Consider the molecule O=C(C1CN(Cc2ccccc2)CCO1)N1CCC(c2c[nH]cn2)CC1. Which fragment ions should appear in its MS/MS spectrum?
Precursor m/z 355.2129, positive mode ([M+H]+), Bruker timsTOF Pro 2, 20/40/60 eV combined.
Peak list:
91.055 ; intensité 0.693 = C7H7+
150.103 ; intensité 0.036 = C8H12N3+
152.119 ; intensité 0.087 = C8H14N3+
176.108 ; intensité 0.097 = C11H14NO+
178.099 ; intensité 0.034 = C9H12N3O+
236.164 ; intensité 0.029
242.166 ; intensité 0.025
355.214 ; intensité 1.000 = C20H27N4O2+
